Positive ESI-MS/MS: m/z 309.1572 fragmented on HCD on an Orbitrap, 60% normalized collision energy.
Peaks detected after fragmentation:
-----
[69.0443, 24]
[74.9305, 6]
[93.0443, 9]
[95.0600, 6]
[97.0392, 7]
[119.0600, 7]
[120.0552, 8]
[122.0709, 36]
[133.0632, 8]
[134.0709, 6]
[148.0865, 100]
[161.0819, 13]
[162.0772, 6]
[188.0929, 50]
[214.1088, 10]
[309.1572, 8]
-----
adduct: [M+H]+
neutral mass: 308.1498
precursor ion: C15H17N8+
formula: C15H16N8
smiles: c1cnc(N2CCN(c3cc(-n4ccnc4)ncn3)CC2)nc1
name: 4-(1H-imidazol-1-yl)-6-[4-(pyrimidin-2-yl)piperazin-1-yl]pyrimidine
